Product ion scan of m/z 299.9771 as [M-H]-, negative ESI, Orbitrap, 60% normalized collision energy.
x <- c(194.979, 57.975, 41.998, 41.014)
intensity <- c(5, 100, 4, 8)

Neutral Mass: 300.9843
Formula: C11H9Cl2N3OS
Precursor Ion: C11H8Cl2N3OS-
Fragments: 41.998 CNO-
Diagnostic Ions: 41.998 = cyanate
Groups: thioether; benzene ring; aryl chloride
Smiles: Cc1n[nH]c(SCc2ccc(Cl)cc2Cl)nc1=O
